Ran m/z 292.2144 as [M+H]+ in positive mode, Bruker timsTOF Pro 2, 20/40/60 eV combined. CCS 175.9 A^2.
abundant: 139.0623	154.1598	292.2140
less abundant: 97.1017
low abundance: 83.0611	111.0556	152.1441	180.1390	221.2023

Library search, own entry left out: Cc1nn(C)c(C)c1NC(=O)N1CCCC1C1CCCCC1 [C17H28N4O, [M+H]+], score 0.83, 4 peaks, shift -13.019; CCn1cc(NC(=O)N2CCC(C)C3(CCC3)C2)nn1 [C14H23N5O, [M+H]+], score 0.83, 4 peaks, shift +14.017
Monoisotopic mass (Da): 291.2059
What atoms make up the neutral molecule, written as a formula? C15H25N5O
Substructures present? urea
Name: 1-(cyclohexylmethyl)-1-cyclopropyl-3-(1,5-dimethyl-1H-1,2,3-triazol-4-yl)urea
Structural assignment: Cc1c(NC(=O)N(CC2CCCCC2)C2CC2)nnn1C
